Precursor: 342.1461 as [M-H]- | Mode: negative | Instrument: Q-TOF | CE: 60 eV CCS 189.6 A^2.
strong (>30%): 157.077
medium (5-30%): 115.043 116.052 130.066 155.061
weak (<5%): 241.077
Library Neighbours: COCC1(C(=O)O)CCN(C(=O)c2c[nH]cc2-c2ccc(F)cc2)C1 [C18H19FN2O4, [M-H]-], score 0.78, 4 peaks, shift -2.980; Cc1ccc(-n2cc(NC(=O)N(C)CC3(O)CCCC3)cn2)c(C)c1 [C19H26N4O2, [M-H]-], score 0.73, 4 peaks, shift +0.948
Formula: C18H21N3O4
Fragments: 157.077 C10H9N2-, 155.061 C10H7N2-, 116.052 C8H6N-, 115.043 C8H5N-
Smiles: Cc1cc(C(=O)NC2(CC(=O)O)CCCOC2)ccc1-n1cccn1
